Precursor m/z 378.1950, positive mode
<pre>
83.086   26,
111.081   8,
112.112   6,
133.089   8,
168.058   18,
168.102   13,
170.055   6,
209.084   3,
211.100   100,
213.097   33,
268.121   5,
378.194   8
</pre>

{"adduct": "[M+H]+", "candidate_formulas": "C20H28ClN3O2 (+1.9 ppm), C18H24F5N3 (-3.5 ppm), C14H30ClF2N3O4 (-4.2 ppm), C15H26ClF2N7 (-7.7 ppm); 57 CHNOPSFCl formulas within 10 ppm", "formula": "C20H28ClN3O2", "fragments": "211.100 C11H16ClN2+, 168.058 C9H11ClN+, 83.086 C6H11+", "name": "N-{2-[4-(5-chloro-2-methylphenyl)piperazin-1-yl]-2-oxoethyl}cyclohexanecarboxamide", "smiles": "Clc1ccc(C)c(N2CCN(C(=O)CNC(=O)C3CCCCC3)CC2)c1", "instrument": "Bruker timsTOF Pro 2", "collision_energy": "stepped 20/40/60 eV", "ccs": "189.3"}
